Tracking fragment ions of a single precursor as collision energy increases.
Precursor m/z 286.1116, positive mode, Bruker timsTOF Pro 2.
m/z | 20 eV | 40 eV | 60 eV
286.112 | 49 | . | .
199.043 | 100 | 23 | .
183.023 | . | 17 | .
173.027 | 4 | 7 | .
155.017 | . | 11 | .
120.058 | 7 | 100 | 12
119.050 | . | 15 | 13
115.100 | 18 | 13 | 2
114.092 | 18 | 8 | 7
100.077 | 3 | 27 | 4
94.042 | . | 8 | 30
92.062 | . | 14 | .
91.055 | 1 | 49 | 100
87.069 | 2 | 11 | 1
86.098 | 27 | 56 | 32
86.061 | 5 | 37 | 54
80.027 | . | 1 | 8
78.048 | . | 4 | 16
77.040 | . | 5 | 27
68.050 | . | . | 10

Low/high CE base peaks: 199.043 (C9H11O3S+) / 91.055 (C7H7+).
- How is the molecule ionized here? [M+H]+
- Top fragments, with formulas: 199.043 C9H11O3S+, 155.017 C7H7O2S+, 120.058 C8H8O+, 119.050 C8H7O+, 115.100 C6H13NO+, 114.092 C6H12NO+, 100.077 C5H10NO+, 94.042 C6H6O+
- What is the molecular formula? C13H19NO4S
- What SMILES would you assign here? c1cc(S(C)(=O)=O)ccc1OC(C)C(=O)NCCC
